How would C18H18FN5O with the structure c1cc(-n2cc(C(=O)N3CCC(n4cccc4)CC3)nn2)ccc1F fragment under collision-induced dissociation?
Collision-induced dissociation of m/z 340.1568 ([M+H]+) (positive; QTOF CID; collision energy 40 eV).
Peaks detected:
Ion m/z	Relative	ion
164.0512	1000
162.0357	200
106.0660	186
82.0664	113	C5H8N+
122.0409	88
109.0459	64	C7H6F+
134.0413	51
146.0408	43
CCS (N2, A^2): 181.8
